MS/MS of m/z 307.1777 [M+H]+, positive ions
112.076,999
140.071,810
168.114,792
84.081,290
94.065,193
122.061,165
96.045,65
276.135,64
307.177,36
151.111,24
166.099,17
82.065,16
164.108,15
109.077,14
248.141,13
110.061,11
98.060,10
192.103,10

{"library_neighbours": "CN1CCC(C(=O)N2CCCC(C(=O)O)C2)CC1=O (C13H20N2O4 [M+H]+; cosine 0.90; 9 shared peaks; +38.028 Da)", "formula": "C15H22N4O3", "fragments": "168.114 C8H14N3O+, 140.071 C7H10NO2+, 112.076 C6H10NO+, 94.065 C6H8N+, 84.081 C5H10N+", "name": "1-methyl-4-[4-(3-methyl-1,2,4-oxadiazol-5-yl)piperidine-1-carbonyl]piperidin-2-one", "smiles": "Cc1noc(C2CCN(C(=O)C3CCN(C)C(=O)C3)CC2)n1", "instrument": "Bruker timsTOF Pro 2", "collision_energy": "40 eV"}
